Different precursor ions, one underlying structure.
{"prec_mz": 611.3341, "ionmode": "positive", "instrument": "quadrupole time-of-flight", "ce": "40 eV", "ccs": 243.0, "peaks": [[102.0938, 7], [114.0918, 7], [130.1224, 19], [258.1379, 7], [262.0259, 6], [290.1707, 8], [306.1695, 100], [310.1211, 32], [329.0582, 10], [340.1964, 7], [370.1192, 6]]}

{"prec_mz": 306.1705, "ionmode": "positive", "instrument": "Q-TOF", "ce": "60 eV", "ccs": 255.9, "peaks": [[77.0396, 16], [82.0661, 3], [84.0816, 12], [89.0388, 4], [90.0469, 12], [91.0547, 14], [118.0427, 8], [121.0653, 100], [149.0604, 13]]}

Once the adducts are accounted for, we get 305.1634 from 611.3341 as [2M+H]+; 305.1632 from 306.1705 as [M+H]+.
1. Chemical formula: C17H23NO4
2. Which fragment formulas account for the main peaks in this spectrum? from the [2M+H]+ precursor, 306.1695 C17H24NO4+, 130.1224 C7H16NO+, 114.0918 C6H12NO+
3. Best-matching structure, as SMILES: CCOCC1CCN(C(=O)Cc2ccc(C(=O)OC)cc2)C1
